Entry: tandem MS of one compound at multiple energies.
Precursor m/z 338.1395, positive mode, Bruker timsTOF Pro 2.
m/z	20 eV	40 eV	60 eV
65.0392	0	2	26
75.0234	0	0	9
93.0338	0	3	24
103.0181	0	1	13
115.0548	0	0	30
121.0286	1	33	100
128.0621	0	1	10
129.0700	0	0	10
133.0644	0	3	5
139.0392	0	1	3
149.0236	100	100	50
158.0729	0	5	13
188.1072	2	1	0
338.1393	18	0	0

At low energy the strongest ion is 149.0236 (C8H5O3+), but at high energy 121.0286 (C7H5O2+) outgrows it.
Q: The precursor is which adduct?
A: [M+H]+
Q: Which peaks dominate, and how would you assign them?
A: 158.0729 C11H10O+, 149.0236 C8H5O3+, 129.0700 C10H9+, 128.0621 C10H8+, 121.0286 C7H5O2+, 115.0548 C9H7+, 103.0181 C7H3O+, 93.0338 C6H5O+
Q: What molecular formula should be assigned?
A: C20H19NO4
Q: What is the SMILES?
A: COc1ccc2c(c1)C1(CC1)CN(C(=O)c1ccc(C(=O)O)cc1)C2
